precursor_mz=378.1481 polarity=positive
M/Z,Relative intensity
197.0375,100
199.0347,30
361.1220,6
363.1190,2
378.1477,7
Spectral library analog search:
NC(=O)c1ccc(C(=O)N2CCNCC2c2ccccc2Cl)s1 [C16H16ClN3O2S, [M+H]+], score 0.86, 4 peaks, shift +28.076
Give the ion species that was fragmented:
[M+H]+
Monoisotopic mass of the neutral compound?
377.1394
Assigned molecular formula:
C20H24ClNO4
Which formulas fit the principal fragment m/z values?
361.1220 C20H22ClO4+, 197.0375 C10H10ClO2+
Q: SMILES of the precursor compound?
COc1ccc(CCNCc2cc(Cl)c3c(c2)OCCCO3)cc1OC
Instrument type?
Bruker timsTOF Pro 2
CE:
20 eV
CCS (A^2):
187.4
